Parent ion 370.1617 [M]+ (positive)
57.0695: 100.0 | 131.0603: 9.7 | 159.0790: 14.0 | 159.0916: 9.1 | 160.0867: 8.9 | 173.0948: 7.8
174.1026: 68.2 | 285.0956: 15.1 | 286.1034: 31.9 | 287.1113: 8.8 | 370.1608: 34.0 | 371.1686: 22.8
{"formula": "C17H21F3N4O2", "fragments": "287.1113 C12H14F3N4O+; 285.0956 C12H12F3N4O+; 174.1026 C10H12N3+; 173.0948 C10H11N3+; 159.0916 C10H11N2+; 131.0603 C8H7N2+; 57.0695 C4H9+", "diagnostic_ions": "57.0695 = butyl cation", "groups": "amide; aniline nitrogen; benzene ring; trifluoromethyl", "smiles": "o1c(Cc2cc(N(C)C)ccc2NC(=O)C(C)(C)C)nnc1C(F)(F)F", "instrument": "Orbitrap ID-X, MSn scans merged into one pseudo-MS2", "collision_energy": "stepped or merged NCE 20/30/40/60"}
